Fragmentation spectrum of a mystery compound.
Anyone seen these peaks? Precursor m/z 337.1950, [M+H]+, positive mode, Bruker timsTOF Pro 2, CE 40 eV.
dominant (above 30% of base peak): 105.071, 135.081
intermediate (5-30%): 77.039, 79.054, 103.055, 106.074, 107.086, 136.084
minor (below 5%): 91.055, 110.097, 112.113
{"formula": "C18H28N2O2S", "groups": "amide; methoxy; tertiary amine; thioether; benzene ring; piperidine", "name": "N-(1-ethylpiperidin-4-yl)-2-{[(2-methoxy-5-methylphenyl)methyl]sulfanyl}acetamide", "smiles": "CCN1CCC(NC(=O)CSCc2cc(C)ccc2OC)CC1"}
